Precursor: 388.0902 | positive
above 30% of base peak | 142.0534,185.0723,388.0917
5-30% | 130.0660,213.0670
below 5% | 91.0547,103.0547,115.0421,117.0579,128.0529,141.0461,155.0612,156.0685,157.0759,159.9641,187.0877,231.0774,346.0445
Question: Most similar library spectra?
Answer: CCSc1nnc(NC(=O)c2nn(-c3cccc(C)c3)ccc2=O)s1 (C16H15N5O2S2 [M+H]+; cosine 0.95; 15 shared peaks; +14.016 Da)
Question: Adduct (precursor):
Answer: [M+H]+
Question: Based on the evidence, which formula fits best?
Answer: C17H17N5O2S2
Question: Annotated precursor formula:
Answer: C17H18N5O2S2+
Question: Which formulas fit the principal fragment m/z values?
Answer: 346.0445 C14H12N5O2S2+; 213.0670 C12H9N2O2+; 185.0723 C11H9N2O+; 142.0534 C9H6N2+
Question: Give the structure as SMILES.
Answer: O=C(Nc1nnc(SCCC)s1)c1nn(-c2cccc(C)c2)ccc1=O
Question: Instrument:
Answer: Bruker timsTOF Pro 2
Question: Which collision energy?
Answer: stepped 20/40/60 eV
Question: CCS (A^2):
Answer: 197.1
